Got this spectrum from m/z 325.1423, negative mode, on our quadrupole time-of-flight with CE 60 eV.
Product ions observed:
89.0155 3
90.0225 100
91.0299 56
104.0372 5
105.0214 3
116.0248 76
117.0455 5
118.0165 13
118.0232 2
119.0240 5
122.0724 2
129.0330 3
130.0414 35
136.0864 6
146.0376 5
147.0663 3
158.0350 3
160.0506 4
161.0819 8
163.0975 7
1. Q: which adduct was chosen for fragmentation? [M-H]-
2. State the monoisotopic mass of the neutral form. 326.1491
3. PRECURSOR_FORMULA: C16H17N6O2-
4. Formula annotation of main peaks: 163.0975 C8H11N4-, 161.0819 C8H9N4-, 136.0864 C7H10N3-, 130.0414 C7H4N3-, 119.0240 C6H3N2O-, 116.0248 C6H2N3-, 91.0299 C5H3N2-, 90.0225 C5H2N2-
5. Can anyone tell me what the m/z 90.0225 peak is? C5H2N2-
6. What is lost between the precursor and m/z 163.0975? C8H6N2O2
7. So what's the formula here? C16H18N6O2
8. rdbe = 11
9. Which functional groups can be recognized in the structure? amide; aniline nitrogen; nitrile; morpholine; pyrimidine
10. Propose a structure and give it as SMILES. CN(C)c1nccc(C2CN(C(=O)c3c[nH]c(C#N)c3)CCO2)n1
